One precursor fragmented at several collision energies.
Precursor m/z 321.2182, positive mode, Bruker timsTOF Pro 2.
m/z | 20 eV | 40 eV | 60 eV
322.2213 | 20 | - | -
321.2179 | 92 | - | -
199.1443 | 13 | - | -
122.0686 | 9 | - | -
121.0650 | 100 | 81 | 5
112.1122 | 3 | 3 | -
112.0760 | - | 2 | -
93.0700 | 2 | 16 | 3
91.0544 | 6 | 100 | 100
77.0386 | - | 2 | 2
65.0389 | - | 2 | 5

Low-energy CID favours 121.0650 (C8H9O+), whereas high-energy CID favours 91.0544 (C7H7+).
Adduct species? [M+H]+. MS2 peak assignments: 199.1443 C10H19N2O2+, 121.0650 C8H9O+, 93.0700 C7H9+, 91.0544 C7H7+. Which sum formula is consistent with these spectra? C18H28N2O3. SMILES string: COc1ccccc1CN(CCO)C1CCCN(C(C)C)C1=O.
